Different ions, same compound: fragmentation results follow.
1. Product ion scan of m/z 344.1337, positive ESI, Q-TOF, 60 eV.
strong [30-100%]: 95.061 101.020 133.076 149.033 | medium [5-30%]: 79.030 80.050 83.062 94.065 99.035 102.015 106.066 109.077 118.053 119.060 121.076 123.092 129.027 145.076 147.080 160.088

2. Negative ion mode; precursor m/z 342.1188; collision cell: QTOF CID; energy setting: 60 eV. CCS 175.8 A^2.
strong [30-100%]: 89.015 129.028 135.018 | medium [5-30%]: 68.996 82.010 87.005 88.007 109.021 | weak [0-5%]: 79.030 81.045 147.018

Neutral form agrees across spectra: 343.1264 from 344.1337 as [M+H]+; 343.1261 from 342.1188 as [M-H]-.
{"formula": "C14H16F3N5O2", "fragments": "from the [M-H]- precursor, 135.018 C4H2F3N2-, 109.021 C5H2FN2-, 89.015 C5HN2-, 88.007 C5N2-, 68.996 CF3-", "smiles": "Cn1nccc1C1OCCC1NC(=O)Cn1ccc(C(F)(F)F)n1"}
